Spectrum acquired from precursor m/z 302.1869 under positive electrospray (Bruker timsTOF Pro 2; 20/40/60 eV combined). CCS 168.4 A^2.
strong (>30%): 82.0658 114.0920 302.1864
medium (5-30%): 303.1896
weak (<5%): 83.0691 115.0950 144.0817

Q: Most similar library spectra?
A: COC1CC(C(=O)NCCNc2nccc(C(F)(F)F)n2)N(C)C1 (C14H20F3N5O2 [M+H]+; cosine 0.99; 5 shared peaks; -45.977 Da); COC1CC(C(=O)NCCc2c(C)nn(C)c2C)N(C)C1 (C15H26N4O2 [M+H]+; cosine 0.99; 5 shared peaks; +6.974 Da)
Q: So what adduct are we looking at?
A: [M+H]+
Q: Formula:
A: C17H23N3O2
Q: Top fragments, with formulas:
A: 144.0817 C10H10N+, 114.0920 C6H12NO+, 82.0658 C5H8N+
Q: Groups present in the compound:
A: amide, methoxy, tertiary amine, benzene ring, indole, pyrrolidine
Q: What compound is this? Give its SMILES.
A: N1(C)CC(OC)CC1C(=O)NCCc1c[nH]c2ccccc12
